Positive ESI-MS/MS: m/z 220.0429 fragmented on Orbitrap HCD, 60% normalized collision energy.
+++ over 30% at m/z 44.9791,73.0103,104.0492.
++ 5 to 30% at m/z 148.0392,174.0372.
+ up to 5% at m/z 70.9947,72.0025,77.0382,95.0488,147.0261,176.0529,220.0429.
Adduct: [M+H]+
Neutral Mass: 219.0354
Formula: C11H9NO2S
Fragments: 176.0529 C10H10NS+, 174.0372 C10H8NS+, 95.0488 C6H7O+
Neutral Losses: CO2 (carbon dioxide) to 176.0529; CH2O2 (formic acid (or H2O + CO)) to 174.0372
Diagnostic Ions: 77.0382 = phenyl
Smiles: Cc1csc(-c2ccc(C(=O)O)cc2)n1
